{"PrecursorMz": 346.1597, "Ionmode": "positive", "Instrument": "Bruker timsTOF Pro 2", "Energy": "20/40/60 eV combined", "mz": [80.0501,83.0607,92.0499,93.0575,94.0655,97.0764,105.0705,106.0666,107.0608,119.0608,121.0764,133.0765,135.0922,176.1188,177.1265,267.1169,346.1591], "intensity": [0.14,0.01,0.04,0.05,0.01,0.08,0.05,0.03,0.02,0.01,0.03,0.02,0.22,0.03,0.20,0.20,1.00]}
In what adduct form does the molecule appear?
[M+H]+
Which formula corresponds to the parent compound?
C18H23N3O2S
Translate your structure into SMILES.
Cc1ccc(C)c(S(=O)(=O)N2CCN(Cc3ccncc3)CC2)c1
